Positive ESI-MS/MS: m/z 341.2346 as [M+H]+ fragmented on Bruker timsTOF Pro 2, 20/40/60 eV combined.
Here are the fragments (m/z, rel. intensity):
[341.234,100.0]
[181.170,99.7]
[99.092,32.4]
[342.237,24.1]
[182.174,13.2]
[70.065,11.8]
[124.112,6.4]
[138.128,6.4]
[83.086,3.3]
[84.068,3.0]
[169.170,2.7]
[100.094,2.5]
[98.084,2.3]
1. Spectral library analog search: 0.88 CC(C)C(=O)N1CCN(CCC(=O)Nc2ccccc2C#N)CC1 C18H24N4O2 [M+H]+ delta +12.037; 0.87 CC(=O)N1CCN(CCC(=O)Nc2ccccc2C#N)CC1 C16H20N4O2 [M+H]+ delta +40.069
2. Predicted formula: C20H28N4O
3. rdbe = 9
4. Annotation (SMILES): N#Cc1ccc(NC(=O)CCN2CCN(C3CCCCC3)CC2)cc1
